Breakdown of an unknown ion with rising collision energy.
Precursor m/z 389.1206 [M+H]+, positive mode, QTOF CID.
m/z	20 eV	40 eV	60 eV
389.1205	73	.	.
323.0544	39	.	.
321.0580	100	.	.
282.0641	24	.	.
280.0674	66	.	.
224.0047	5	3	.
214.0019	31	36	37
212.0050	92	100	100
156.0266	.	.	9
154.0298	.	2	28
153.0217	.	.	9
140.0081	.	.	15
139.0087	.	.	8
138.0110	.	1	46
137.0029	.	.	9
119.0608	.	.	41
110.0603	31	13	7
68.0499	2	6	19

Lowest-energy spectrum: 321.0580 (C14H14ClN4OS+) on top. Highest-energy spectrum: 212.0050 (C8H7ClN3S+) on top.
{"fragments": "321.0580 C14H14ClN4OS+, 280.0674 C13H15ClN3S+, 212.0050 C8H7ClN3S+, 119.0608 C7H7N2+, 110.0603 C6H8NO+, 68.0499 C4H6N+", "formula": "C19H21ClN4OS", "smiles": "Cc1noc(C)c1CSc1nnc(-c2ccccc2Cl)n1C1CCCC1"}
